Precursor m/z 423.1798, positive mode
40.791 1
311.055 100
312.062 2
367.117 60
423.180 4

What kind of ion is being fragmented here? [M+H]+. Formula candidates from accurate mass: C19H19FN10O (-0.5 ppm), C25H26O6 (-1.0 ppm), C14H29ClF2N4O6 (-4.4 ppm); 85 CHNOPSFCl formulas within 5 ppm. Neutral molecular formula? C25H26O6. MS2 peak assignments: 367.117 C21H19O6+; 311.055 C17H11O6+. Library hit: Epimedokoreanin B. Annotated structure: CC(C)=CCc1cc(-c2cc(=O)c3c(O)cc(O)c(CC=C(C)C)c3o2)cc(O)c1O. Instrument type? Orbitrap ID-X. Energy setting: NCE 45.
